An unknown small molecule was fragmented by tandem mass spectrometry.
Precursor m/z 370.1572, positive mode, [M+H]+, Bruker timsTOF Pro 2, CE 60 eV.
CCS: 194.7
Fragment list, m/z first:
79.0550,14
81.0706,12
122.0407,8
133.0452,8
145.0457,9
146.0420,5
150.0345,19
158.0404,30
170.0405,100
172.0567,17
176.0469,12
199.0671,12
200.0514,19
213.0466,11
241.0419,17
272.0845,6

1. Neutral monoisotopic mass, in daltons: 369.1489
2. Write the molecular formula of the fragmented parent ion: C20H21FN3O3+
3. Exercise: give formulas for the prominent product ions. 241.0419 C13H6FN2O2+, 199.0671 C12H8FN2+, 81.0706 C6H9+
4. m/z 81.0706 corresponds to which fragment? C6H9+
5. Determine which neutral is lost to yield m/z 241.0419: C7H15NO
6. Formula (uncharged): C20H20FN3O3
7. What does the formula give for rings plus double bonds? 12
8. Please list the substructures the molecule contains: amide; alcohol; benzene ring; pyridine; aryl fluoride
9. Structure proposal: c1(-c2cc(C(=O)NC3CCC(O)CC3)c3c(C)noc3n2)ccc(F)cc1
